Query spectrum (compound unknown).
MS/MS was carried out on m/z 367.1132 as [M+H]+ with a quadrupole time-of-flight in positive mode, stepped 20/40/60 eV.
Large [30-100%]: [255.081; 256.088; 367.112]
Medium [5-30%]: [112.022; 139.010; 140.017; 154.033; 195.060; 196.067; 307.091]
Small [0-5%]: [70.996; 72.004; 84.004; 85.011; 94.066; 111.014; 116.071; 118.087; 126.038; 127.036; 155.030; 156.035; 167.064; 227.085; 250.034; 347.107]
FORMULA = C17H19FN2O4S
GROUPS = ester, amide, methoxy, benzene ring, thiazole, aryl fluoride
SMILES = COC(=O)C(C)(C)NC(=O)c1sc(COc2ccc(F)cc2)nc1C
NAME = methyl 2-({2-[(4-fluorophenoxy)methyl]-4-methyl-1,3-thiazol-5-yl}formamido)-2-methylpropanoate
